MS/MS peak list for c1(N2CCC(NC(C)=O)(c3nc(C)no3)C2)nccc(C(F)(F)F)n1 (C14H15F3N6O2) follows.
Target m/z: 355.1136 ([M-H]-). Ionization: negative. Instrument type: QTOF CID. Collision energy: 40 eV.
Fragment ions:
{(92.0248, 3), (147.0173, 3), (156.0385, 13), (161.0336, 3), (162.0278, 47), (175.0481, 6), (176.0443, 6), (202.0595, 29), (229.0707, 100), (244.0687, 5), (271.0810, 43)}
